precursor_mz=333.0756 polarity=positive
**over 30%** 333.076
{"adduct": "[M+H]+", "formula": "C20H12O5", "instrument": "Orbitrap ID-X", "collision_energy": "NCE 20%"}
